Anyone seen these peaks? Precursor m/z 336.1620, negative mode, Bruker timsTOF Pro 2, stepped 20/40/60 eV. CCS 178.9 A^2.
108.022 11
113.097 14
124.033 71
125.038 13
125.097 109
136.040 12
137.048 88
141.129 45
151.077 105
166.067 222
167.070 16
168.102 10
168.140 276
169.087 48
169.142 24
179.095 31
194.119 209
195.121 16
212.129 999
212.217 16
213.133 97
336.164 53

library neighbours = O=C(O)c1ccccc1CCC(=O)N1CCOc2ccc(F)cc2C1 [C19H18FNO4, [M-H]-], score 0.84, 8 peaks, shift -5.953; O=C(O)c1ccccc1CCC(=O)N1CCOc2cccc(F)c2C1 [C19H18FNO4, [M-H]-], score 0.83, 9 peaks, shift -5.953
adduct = [M-H]-
neutral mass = 337.1689
formula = C18H24FNO4
smiles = CC(C)CC(C)(CC(=O)O)C(=O)N1CCOc2cc(F)ccc2C1
